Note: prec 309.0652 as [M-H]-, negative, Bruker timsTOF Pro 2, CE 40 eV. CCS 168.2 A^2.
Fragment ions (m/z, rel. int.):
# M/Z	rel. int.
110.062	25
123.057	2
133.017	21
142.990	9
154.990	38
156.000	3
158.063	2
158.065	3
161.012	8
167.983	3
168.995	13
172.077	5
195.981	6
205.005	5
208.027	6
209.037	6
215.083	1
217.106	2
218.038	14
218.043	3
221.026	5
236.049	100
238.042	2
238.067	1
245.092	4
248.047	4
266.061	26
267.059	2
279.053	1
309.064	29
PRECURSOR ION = C14H14ClN2O4-
FRAGMENTS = 266.061 C13H13ClNO3-; 236.049 C12H11ClNO2-; 154.990 C7H4ClO2-
NEUTRAL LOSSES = CHNO (isocyanic acid) to 266.061
FORMULA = C14H15ClN2O4
GROUPS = phenol; urea; benzene ring; aryl chloride
SMILES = O=C1NC2c3cc(Cl)cc(O)c3OC3(CCOCC23)N1C
